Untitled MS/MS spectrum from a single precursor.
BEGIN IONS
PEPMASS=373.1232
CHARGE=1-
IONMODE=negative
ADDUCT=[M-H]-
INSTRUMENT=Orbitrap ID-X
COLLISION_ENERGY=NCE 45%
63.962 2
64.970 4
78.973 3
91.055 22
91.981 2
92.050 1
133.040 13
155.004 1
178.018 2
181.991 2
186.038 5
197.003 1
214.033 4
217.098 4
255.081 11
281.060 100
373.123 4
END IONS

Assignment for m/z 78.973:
HNO2S-
Assigned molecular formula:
C19H22N2O4S
Functional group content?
amide; sulfonamide; benzene ring
Inferred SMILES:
O=C(Cc1ccccc1)Nc1ccc(S(=O)(=O)NCC2CCCO2)cc1
